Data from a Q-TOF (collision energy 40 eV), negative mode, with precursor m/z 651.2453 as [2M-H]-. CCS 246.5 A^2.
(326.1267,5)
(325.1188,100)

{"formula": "C18H18N2O4", "fragments": "325.1188 C18H17N2O4-"}
